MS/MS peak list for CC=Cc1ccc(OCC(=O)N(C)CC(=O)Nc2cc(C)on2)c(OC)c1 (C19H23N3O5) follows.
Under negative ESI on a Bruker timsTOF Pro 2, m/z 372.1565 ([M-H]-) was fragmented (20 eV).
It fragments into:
mz,intensity,formula
97.0419,8,C4H5N2O-
148.0533,38,C7H6N3O-
163.0765,100,C10H11O2-
168.0776,9,C7H10N3O2-
CCS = 197.8
